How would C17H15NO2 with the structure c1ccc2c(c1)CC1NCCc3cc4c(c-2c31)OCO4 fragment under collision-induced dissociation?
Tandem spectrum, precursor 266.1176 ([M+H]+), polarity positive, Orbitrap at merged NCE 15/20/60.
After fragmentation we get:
178.0776 6
190.0775 12
191.0853 50
202.0775 4
203.0854 4
219.0804 16
249.0909 100
266.1175 16
